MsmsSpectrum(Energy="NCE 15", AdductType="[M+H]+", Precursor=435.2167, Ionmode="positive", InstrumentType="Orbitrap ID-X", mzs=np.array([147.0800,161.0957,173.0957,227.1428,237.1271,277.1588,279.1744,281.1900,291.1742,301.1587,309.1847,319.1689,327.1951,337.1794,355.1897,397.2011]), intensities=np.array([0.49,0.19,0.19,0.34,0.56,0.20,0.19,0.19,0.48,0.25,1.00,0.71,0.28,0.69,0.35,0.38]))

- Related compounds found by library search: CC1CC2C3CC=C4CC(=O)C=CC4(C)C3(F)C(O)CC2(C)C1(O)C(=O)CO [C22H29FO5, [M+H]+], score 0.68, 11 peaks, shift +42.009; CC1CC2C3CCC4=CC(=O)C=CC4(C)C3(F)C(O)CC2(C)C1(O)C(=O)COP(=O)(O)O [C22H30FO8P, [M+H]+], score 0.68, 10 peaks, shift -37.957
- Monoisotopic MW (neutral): 434.2105
- Which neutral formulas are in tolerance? C19H32ClFN4O4 (-0.4 ppm), C20H36ClN2O4P (-1.6 ppm), C24H31FO6 (-2.4 ppm), C16H33ClF2N4O5 (-3.1 ppm); 72 CHNOPSFCl formulas within 5 ppm
- So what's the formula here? C24H31FO6
- Product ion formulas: 337.1794 C22H25O3+, 319.1689 C22H23O2+, 309.1847 C21H25O2+
- Count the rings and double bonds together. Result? 9
- Which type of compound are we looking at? Lipids and lipid-like molecules > Steroids and steroid derivatives > Pregnane steroids
- Compound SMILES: CC(=O)OCC(=O)C1(O)C(C)CC2C3CCC4=CC(=O)C=CC4(C)C3(F)C(O)CC21C
- Chemical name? Dexamethasone acetate
